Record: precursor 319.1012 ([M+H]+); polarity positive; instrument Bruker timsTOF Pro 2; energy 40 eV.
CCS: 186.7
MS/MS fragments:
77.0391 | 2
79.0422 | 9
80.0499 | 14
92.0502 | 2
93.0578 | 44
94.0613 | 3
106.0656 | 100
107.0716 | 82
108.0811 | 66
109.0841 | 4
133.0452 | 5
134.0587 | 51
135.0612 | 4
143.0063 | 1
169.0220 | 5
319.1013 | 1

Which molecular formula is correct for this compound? C17H16ClFN2O. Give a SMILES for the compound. CC(C(=O)NC1CC1c1ccc(Cl)c(F)c1)c1ccncc1.
